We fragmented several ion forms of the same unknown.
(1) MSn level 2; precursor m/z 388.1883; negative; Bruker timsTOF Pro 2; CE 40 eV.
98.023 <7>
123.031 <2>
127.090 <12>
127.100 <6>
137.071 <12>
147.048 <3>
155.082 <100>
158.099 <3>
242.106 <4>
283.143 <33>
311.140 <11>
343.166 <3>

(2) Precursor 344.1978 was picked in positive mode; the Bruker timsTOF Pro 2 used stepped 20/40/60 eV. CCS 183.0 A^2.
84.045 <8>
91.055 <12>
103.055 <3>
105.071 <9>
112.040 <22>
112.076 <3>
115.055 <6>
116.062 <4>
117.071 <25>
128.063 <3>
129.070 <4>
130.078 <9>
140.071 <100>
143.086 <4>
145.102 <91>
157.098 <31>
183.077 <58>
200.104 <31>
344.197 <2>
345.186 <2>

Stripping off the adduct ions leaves 343.1901 from 388.1883 as [M+HCOO]-; 343.1905 from 344.1978 as [M+H]+.
Formula	C19H25N3O3
Fragments	from the [M+HCOO]- precursor, 311.140 C18H19N2O3-; 283.143 C17H19N2O2-; 155.082 C7H11N2O2-; 137.071 C7H9N2O-; 127.090 C6H11N2O-
Smiles	O=C(NCCCN1C(=O)CCC1=O)NC1CCCCc2ccccc21
